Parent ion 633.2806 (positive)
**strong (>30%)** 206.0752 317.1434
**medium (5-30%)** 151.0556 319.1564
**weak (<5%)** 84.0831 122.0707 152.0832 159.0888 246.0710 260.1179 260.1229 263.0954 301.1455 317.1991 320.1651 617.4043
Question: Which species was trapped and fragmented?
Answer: [2M+H]+
Question: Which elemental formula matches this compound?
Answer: C16H20N4OS
Question: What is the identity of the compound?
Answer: 2-[(cyclopropylmethyl)amino]-N-{5-[(4-methylphenyl)methyl]-1,3,4-thiadiazol-2-yl}acetamide
Question: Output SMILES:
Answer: Cc1ccc(Cc2nnc(NC(=O)CNCC3CC3)s2)cc1
Question: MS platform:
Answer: Bruker timsTOF Pro 2
Question: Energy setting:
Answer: 20/40/60 eV combined
Question: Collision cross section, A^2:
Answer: 258.5
